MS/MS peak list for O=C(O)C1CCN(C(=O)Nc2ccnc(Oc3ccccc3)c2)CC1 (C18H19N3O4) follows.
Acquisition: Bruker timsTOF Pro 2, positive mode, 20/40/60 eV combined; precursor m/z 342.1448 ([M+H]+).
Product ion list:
strong (>30%): 213.066
medium (5-30%): 119.025 130.086 137.035 342.145
weak (<5%): 77.040 185.072 188.071
Ion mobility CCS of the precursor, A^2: 186.5
